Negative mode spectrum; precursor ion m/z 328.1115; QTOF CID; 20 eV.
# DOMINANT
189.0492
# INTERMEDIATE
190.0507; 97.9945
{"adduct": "[M-H]-", "formula": "C17H19N3O2S", "fragments": "189.0492 C10H9N2S-, 97.9945 C3H2N2S-", "smiles": "O=C(Nc1nc(Cc2ccccc2)cs1)NC1C=CC(CO)C1"}
